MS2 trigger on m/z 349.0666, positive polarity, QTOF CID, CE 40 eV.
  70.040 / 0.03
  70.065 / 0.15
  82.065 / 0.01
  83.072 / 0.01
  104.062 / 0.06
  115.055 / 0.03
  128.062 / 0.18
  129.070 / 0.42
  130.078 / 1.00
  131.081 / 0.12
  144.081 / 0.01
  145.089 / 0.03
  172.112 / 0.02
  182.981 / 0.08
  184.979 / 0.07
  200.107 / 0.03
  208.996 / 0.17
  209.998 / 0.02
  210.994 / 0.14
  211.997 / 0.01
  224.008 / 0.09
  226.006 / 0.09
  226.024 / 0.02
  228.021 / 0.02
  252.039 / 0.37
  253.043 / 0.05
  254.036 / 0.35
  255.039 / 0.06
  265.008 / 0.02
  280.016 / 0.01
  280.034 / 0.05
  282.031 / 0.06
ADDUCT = [M+H]+
FORMULA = C15H17BrN4O
DIAGNOSTIC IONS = 70.065 = pyrrolinium (proline/pyrrolidine immonium)
RDBE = 9
SMILES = CC(C(=O)N1CCCC1c1cccc(Br)c1)n1cncn1
